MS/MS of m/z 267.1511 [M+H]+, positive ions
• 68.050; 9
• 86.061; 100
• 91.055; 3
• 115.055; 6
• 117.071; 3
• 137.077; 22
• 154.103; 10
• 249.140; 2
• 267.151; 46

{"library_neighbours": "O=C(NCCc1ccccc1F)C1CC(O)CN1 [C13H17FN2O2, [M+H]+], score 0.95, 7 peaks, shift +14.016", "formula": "C14H19FN2O2", "fragments": "154.103 C9H13FN+; 137.077 C9H10F+; 86.061 C4H8NO+; 68.050 C4H6N+", "smiles": "Cc1cc(F)ccc1CCNC(=O)C1CC(O)CN1", "instrument": "Bruker timsTOF Pro 2", "collision_energy": "stepped 20/40/60 eV", "ccs": "159.5"}
